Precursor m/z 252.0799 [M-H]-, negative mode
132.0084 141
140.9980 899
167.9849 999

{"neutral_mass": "253.0870", "candidate_formulas": "C13H16ClNO2 (+0.9 ppm), C6H16ClN7S (-1.8 ppm), C9H17FNO4P (-2.9 ppm), C11H12FN3O3 (+3.6 ppm), C8H17Cl2N5 (+4.2 ppm); 9 CHNOPSFCl formulas within 5 ppm", "formula": "C13H16ClNO2", "groups": "amide, methoxy, benzene ring, aryl chloride", "smiles": "COc1ccc(NC(=O)C2CC2(C)C)cc1Cl", "instrument": "Orbitrap ID-X", "collision_energy": "NCE 60%"}
